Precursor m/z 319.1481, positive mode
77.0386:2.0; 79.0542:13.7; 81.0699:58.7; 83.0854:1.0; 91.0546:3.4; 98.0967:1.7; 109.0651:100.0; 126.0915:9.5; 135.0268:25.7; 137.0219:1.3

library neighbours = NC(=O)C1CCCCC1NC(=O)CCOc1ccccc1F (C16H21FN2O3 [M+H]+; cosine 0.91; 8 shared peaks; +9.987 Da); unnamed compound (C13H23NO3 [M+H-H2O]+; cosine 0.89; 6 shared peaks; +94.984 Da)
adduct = [M+H]+
formula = C17H22N2O2S
smiles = CNC(=O)C1CCCCC1NC(=O)C1CSc2ccccc21
instrument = Bruker timsTOF Pro 2
collision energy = 40 eV
ccs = 169.7
